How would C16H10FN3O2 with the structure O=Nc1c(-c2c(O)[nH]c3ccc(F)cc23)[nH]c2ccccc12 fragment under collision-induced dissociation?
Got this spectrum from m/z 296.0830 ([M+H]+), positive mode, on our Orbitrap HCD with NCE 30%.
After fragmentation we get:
m/z 150.0350, y 8.5, ann C8H5FNO+; m/z 164.0142, y 2.1; m/z 250.0773, y 6.1, ann C15H9FN3+; m/z 251.0855, y 9.1, ann C15H10FN3+; m/z 252.0932, y 2.1, ann C15H11FN3+; m/z 259.0741, y 100.0, ann C16H9N3O+; m/z 260.0821, y 5.2, ann C16H10N3O+; m/z 266.0847, y 2.4, ann C16H11FN2O+; m/z 278.0727, y 60.5, ann C16H9FN3O+; m/z 279.0805, y 51.7, ann C16H10FN3O+; m/z 280.0643, y 5.1; m/z 296.0835, y 31.5, ann C16H11FN3O2+
